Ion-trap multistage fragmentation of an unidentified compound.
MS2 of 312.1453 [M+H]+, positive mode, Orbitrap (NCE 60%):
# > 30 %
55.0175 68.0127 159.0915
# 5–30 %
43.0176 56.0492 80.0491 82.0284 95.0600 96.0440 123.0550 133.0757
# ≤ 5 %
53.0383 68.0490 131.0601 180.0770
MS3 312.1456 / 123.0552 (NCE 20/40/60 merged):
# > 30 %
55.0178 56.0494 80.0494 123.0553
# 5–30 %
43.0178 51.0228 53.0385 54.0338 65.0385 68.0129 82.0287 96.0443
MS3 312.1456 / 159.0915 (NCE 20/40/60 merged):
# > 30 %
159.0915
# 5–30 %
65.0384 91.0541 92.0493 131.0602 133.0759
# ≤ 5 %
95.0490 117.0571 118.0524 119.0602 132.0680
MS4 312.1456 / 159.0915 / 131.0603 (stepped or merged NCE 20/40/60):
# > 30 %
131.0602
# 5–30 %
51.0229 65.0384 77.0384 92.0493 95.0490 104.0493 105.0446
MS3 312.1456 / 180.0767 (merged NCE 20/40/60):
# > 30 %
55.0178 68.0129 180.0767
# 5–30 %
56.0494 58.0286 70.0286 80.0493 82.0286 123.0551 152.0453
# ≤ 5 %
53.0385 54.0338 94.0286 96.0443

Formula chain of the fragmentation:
C16H18N5O2+, minus C6H7N3O2 gives C10H11N2+, minus C2H4 gives C8H7N2+
C16H18N5O2+, minus C8H8N2 gives C8H10N3O2+
{"formula": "C16H17N5O2", "smiles": "Cc1nc2ccccc2n1C1CN(c2cc(=O)n(C)c(=O)[nH]2)C1"}
